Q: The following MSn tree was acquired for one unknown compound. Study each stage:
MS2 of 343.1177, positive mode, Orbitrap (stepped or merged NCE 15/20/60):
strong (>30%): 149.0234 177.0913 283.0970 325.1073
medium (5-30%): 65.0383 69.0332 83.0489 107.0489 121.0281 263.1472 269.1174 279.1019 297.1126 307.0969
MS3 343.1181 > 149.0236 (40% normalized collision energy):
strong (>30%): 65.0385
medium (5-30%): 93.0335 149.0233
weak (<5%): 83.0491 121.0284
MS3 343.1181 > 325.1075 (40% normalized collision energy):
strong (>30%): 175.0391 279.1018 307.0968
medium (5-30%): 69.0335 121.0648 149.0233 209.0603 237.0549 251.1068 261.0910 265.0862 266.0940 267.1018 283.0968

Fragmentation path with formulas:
C19H19O6+ -(C11H14O3)-> C8H5O3+
C19H19O6+ -(H2O)-> C19H17O5+
Give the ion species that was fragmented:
[M+H]+
Formula:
C19H18O6
2D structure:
CC1CC(=O)C2=C(C1)C1OC1C1(O)C2C(=O)c2cccc(O)c2C1O
Where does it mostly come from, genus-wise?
Streptomyces
